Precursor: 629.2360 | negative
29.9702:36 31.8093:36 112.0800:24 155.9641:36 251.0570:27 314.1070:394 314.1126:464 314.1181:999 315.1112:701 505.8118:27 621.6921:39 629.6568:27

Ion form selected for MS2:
[2M-H]-
Determine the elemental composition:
C16H17N3O4
Instrument:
Bruker timsTOF Pro 2
Which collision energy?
20 eV
Collision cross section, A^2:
286.7
